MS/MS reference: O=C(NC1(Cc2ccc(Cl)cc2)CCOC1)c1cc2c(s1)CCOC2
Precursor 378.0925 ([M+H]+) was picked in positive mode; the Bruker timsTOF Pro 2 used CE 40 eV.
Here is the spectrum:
|mz|Abundance|Ion|
|:-:|:-:|:-:|
|109.011|3|C6H5S+|
|111.027|5|C6H7S+|
|125.016|23|C7H6Cl+|
|137.006|36|C7H5OS+|
|142.078|4|C11H10+|
|154.032|2|C7H8NOS+|
|166.032|2|C8H8NOS+|
|167.017|100|C8H7O2S+|
|177.047|3|C11H10Cl+|
|184.043|11|C8H10NO2S+|
